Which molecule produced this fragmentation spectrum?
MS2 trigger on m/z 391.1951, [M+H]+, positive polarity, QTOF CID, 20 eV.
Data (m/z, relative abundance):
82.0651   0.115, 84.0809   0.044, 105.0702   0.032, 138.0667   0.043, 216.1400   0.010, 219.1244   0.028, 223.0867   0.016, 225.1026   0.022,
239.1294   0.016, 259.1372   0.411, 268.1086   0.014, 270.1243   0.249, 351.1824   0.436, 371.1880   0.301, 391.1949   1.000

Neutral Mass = 390.1867
Fragments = 371.1880 C20H24FN4O2+; 351.1824 C20H23N4O2+; 259.1372 C11H17F2N4O+; 138.0667 C6H8N3O+; 105.0702 C8H9+; 84.0809 C5H10N+; 82.0651 C5H8N+
Neutral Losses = FH (hydrogen fluoride) to 371.1880
Diagnostic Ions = 84.0809 = tetrahydropyridinium (piperidine type)
Formula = C20H24F2N4O2
Smiles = O=C(Cn1ccc(C(F)F)n1)NC1CCN(C(=O)CCc2ccccc2)CC1
